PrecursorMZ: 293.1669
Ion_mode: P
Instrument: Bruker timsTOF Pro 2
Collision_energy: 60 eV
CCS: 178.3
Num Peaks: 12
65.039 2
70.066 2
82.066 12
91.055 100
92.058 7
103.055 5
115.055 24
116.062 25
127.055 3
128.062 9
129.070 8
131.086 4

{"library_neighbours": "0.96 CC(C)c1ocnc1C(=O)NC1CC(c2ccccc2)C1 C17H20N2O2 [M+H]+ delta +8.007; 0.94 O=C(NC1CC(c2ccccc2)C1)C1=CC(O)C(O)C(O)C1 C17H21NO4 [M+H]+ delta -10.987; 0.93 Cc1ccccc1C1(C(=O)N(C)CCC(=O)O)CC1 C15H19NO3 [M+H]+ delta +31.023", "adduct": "[M+H]+", "candidate_formulas": "C17H25O2P (+1.4 ppm), C14H26FO3P (-2.5 ppm), C16H21FN2O2 (+3.1 ppm); 15 CHNOPSFCl formulas within 10 ppm", "formula": "C16H21FN2O2", "fragments": "128.062 C10H8+; 116.062 C9H8+; 115.055 C9H7+; 91.055 C4H8FO+; 82.066 C5H8N+", "groups": "alcohol; urea; benzene ring; pyrrolidine", "smiles": "O=C(NC1CC(c2ccccc2)C1)N1CCC(F)(CO)C1"}
